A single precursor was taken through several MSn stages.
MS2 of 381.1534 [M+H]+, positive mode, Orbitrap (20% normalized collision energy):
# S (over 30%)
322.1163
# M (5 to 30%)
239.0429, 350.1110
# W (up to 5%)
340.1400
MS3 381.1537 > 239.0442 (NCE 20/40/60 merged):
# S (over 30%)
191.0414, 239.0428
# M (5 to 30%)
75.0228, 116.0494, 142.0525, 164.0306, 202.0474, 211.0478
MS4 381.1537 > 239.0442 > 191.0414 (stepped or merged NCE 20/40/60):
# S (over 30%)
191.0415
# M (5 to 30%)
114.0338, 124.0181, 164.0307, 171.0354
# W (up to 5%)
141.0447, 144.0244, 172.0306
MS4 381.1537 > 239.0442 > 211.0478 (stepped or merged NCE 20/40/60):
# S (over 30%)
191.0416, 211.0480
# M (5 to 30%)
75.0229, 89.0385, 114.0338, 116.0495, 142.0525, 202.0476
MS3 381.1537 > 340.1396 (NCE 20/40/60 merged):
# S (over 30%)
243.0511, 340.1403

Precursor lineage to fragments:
C18H20F3N4O2+ -(C7H14N2O)-> C11H6F3N2O+ -(CHFO)-> C10H5F2N2+
C18H20F3N4O2+ -(C7H14N2O)-> C11H6F3N2O+ -(CO)-> C10H6F3N2+
C18H20F3N4O2+ -(CHN2)-> C17H19F3N2O2+
Question: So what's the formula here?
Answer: C18H19F3N4O2
Question: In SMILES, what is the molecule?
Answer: CNC(=O)C1(NC(=O)c2cccc(-n3nccc3C(F)(F)F)c2)CCCC1
